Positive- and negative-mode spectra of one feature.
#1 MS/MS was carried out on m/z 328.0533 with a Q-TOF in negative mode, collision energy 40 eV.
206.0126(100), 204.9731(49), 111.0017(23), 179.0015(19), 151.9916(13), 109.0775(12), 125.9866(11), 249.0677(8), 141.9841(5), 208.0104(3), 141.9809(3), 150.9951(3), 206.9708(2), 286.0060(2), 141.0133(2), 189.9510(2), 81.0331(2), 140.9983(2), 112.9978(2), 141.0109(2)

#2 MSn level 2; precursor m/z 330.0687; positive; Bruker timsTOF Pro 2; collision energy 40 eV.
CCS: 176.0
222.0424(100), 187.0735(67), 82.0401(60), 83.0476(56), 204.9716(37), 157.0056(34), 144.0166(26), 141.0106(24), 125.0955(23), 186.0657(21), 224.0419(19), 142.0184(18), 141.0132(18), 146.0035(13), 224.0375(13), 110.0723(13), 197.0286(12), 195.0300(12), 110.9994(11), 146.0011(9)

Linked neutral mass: 329.0606 from 328.0533 as [M-H]-, 329.0614 from 330.0687 as [M+H]+
Question: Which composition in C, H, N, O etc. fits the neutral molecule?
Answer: C13H16ClN3O3S
Question: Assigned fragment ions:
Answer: from the [M+H]+ precursor, 141.0106 C7H6ClO+, 110.9994 C6H4Cl+, 110.0723 C5H8N3+, 82.0401 C3H4N3+
Question: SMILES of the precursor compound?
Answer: COc1ccc(S(=O)(=O)Nc2ccn(C(C)C)n2)cc1Cl
